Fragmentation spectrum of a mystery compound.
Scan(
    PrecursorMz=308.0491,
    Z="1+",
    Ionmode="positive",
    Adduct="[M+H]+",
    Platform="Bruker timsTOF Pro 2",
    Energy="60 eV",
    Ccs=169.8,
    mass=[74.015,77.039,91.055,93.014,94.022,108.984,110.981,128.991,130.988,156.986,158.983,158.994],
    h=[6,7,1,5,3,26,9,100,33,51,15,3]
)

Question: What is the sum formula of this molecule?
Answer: C15H11ClFNO3
Question: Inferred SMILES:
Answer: COC(=O)c1ccc(NC(=O)c2cc(Cl)ccc2F)cc1
